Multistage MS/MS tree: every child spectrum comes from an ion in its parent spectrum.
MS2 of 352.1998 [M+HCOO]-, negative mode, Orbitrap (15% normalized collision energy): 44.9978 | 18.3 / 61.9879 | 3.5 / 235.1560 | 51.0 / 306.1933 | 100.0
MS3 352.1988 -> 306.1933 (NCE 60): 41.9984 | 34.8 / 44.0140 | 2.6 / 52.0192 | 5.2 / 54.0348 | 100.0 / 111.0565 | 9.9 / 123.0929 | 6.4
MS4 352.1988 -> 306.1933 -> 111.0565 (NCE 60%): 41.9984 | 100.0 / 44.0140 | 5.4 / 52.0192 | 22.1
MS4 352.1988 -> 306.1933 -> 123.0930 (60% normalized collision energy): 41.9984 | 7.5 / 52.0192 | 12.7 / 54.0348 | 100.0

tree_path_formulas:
C16H26N5O4- -(CH2O2)-> C15H24N5O2- -(C10H17N3O)-> C5H7N2O-
C16H26N5O4- -(CH2O2)-> C15H24N5O2- -(C8H13N3O2)-> C7H11N2-
FORMULA: C15H25N5O2
SMILES: C1C(NC(=O)c2cc(C(C)C)nn2C)CCN1C(=O)NCC
